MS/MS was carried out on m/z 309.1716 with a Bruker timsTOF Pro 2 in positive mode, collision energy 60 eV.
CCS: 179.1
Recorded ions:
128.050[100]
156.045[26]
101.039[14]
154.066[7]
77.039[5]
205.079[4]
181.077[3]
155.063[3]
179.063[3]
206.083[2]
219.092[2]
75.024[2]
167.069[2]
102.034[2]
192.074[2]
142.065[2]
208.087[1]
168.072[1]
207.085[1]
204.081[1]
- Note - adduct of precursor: [M+H]+
- What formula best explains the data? C18H20N4O
- What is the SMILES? Cc1nn(C(C)C)c(C)c1NC(=O)c1cccc2cccnc12
- What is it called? N-[3,5-dimethyl-1-(propan-2-yl)-1H-pyrazol-4-yl]quinoline-8-carboxamide
